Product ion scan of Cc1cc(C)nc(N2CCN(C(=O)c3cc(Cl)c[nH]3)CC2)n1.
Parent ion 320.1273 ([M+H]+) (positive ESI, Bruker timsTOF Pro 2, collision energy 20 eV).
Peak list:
peak_mz;Int.;label
193.146;1000;C10H17N4+
320.128;233;C15H19ClN5O+
150.103;55;C8H12N3+
219.125;53;C11H15N4O+
